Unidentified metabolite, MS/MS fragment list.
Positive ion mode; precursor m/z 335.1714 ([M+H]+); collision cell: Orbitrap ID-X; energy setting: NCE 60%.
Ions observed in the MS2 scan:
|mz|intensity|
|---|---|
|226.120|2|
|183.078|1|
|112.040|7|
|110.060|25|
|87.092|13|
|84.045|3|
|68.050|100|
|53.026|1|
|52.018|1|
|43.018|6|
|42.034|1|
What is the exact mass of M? 334.1641. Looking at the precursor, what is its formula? C16H23N4O4+. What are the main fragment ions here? 112.040 C5H6NO2+; 110.060 C6H8NO+; 87.092 C4H11N2+; 68.050 C4H6N+; 43.018 C2H3O+. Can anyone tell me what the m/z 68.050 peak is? C4H6N+. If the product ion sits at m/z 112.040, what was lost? C11H17N3O2. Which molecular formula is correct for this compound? C16H22N4O4. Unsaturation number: 8. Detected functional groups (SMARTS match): amide; imide; tertiary amine; piperazine. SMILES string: Cc1noc(C)c1CN1CCN(C(=O)CN2C(=O)CCC2=O)CC1.
